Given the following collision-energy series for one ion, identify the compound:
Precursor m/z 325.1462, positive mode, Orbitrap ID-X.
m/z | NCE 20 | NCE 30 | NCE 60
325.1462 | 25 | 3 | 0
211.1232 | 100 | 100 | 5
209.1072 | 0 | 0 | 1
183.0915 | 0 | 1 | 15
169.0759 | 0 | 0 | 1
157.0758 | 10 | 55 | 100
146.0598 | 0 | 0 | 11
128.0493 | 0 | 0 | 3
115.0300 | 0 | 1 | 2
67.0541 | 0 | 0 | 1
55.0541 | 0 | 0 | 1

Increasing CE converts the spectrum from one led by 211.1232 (C14H15N2+) to one led by 157.0758 (C10H9N2+).
Question: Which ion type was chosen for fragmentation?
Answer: [M+H]+
Question: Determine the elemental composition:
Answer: C18H17FN4O
Question: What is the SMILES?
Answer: Fc1cnc(OC2CCN(c3ccc4ccccc4n3)CC2)nc1
